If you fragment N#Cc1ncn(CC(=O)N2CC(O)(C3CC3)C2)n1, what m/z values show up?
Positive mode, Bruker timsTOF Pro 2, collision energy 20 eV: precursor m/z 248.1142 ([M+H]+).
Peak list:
big peaks (> 30 %):
248.1150 154.0870 126.0925
mid-size peaks (5–30 %):
230.1034 186.0748 112.0749 97.0652 96.0818 84.0825 80.0493 79.0556 77.0398
